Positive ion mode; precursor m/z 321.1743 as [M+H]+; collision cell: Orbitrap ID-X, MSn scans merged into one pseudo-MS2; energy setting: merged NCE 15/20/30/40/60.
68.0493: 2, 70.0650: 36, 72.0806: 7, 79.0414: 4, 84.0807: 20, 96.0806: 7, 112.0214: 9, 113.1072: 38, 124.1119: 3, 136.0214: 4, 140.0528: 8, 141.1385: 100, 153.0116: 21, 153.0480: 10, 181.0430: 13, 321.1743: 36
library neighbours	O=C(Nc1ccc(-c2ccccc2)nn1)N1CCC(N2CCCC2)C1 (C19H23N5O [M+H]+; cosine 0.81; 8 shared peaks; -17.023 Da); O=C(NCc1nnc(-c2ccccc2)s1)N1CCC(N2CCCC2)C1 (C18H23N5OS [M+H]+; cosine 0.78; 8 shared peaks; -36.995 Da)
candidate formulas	C16H24N4OS (-0.2 ppm), C16H30ClO2P (-0.5 ppm), C13H25FN4O2S (-3.8 ppm); 13 CHNOPSFCl formulas within 5 ppm
formula	C16H24N4OS
smiles	Cc1nsc(NC2CC2)c1C(=O)N1CCC(N2CCCC2)C1
